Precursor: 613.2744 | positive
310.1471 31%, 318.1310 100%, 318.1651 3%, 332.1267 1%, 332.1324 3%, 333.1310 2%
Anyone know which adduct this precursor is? [2M+Na]+. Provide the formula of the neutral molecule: C15H21NO5. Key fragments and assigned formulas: 318.1310 C15H21NNaO5+. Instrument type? Bruker timsTOF Pro 2. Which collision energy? 20 eV. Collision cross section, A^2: 250.3.
